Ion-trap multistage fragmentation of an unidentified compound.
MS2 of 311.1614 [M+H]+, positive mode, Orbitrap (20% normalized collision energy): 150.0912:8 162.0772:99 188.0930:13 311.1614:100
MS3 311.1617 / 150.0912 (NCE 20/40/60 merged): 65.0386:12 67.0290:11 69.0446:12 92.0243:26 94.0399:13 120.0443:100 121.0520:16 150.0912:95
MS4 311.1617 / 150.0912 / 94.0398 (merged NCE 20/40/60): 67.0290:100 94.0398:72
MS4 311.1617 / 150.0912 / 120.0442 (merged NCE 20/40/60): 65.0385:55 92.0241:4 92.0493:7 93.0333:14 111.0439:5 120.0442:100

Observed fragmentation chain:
C16H19N6O+, minus C7H7N5 gives C9H12NO+, minus C2H6 gives C7H6NO+
What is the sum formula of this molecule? C16H18N6O. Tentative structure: COc1ccccc1N1CCN(c2ncc(C#N)c(N)n2)CC1.
